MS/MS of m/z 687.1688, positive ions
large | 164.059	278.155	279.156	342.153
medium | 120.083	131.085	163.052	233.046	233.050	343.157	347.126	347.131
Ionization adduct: [2M+H]+. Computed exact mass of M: 343.0804. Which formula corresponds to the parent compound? C16H13N3O6. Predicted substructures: amide; methoxy; nitro; benzene ring. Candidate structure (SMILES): c1c(OC)ccc([N+](=O)[O-])c1C(=O)Nc1ccc2c(c1)oc(=O)n2C. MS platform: Bruker timsTOF Pro 2. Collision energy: 20/40/60 eV combined. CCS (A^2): 251.2.
